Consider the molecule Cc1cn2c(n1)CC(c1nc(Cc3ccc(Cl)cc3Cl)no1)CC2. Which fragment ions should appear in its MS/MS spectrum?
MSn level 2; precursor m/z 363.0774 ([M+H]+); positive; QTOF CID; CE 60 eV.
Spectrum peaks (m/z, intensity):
163.0869 5 / 158.9768 84 / 135.0921 100 / 133.0765 26 / 122.9999 16 / 120.0685 34 / 119.0607 4 / 109.0771 4 / 108.0812 5 / 96.0680 5 / 95.0605 12 / 89.0386 5 / 80.0498 4
